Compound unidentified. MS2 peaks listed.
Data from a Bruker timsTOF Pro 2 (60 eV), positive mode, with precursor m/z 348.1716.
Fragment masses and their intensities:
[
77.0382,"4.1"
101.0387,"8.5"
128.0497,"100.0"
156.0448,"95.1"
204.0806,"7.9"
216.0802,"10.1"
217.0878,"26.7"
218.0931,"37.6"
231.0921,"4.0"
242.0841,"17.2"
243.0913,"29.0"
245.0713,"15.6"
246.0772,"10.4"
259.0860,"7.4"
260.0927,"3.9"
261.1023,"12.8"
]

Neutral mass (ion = [M+H]+): 348.1716 - 1.0073 = 347.1643 Da.
Within 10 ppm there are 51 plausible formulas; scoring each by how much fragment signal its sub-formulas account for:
C12H23FN7O2P +2.4 ppm, 83%
C21H21N3O2 +2.7 ppm, 100%
C14H18FN9O +7.2 ppm, 88%
C21H21N3O2 (+2.7 ppm, RDBE 13) gives the best fit to the product ions.
Proposed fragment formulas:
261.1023 C17H13N2O+, loss of morpholine (C4H9NO)
259.0860 C17H11N2O+, loss of C4H11NO
246.0772 C16H10N2O+, loss of C5H12NO
245.0713 C16H9N2O+, loss of C5H13NO
243.0913 C17H11N2+, loss of C4H11NO2
242.0841 C17H10N2+, loss of C4H12NO2
156.0448 C10H6NO+, loss of C11H16N2O
128.0497 C9H6N+, loss of C12H16N2O2
101.0387 C8H5+, loss of C13H17N3O2
Formula C21H21N3O2 - structure O=C(Nc1cccc(CN2CCOCC2)c1)c1cccc2cccnc12.
